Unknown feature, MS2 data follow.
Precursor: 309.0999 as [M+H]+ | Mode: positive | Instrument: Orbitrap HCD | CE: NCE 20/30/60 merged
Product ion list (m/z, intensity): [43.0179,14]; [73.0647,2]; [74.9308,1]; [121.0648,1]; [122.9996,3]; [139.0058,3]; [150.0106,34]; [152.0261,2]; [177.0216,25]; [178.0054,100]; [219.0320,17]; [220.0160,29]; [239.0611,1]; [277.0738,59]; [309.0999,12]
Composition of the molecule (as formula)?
C15H17ClN2O3
functional_groups:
amide; methoxy; benzene ring; aryl chloride
Enter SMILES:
COCC(C)NC(=O)c1c(-c2ccccc2Cl)noc1C
